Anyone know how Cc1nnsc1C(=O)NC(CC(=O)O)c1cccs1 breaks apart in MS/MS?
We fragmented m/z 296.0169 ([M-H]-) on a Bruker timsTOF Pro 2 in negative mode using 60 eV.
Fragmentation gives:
- tall [> 30 %]: 70.997
- medium [5–30 %]: 82.997 [C4H3S-],109.013
- short [≤ 5 %]: 69.988,112.992
CCS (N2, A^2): 162.4
